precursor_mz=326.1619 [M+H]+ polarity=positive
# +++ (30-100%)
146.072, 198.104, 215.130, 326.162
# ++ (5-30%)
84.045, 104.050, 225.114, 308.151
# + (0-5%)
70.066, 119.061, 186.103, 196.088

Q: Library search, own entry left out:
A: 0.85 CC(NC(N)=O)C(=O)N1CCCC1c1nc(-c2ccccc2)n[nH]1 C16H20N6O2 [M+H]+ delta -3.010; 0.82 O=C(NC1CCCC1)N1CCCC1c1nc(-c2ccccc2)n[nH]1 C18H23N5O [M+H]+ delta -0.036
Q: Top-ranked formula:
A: C17H19N5O2
Q: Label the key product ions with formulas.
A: 215.130 C12H15N4+, 198.104 C12H12N3+, 146.072 C8H8N3+
Q: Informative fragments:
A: 70.066 = pyrrolinium (proline/pyrrolidine immonium)
Q: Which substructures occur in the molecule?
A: amide, lactam, benzene ring, pyrrolidine
Q: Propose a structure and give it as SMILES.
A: O=C1CCC(C(=O)N2CCCC2c2nc(-c3ccccc3)n[nH]2)N1
Q: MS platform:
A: Bruker timsTOF Pro 2
Q: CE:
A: 20/40/60 eV combined
Q: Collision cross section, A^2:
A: 178.5
